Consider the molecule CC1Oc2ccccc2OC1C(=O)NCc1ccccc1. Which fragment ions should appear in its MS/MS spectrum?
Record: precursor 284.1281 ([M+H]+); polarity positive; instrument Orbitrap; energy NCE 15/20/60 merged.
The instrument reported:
strong (>30%): 91.0540 [C7H7+]
medium (5-30%): 206.0811 [C11H12NO3+] 239.1066 284.1276 [C17H18NO3+]
weak (<5%): 65.0383 [C5H5+] 149.0595 [C9H9O2+] 161.0596 [C10H9O2+] 224.1265
